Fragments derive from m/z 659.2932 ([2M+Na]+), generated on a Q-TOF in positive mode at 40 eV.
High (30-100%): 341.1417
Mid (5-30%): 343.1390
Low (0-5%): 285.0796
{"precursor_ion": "C32H44N8NaO2S2+", "formula": "C16H22N4OS", "groups": "amide; pyrazole; thiazole", "name": "1-tert-butyl-3-cyclopropyl-N-[(4-methyl-1,3-thiazol-2-yl)methyl]-1H-pyrazole-5-carboxamide", "smiles": "Cc1csc(CNC(=O)c2cc(C3CC3)nn2C(C)(C)C)n1"}
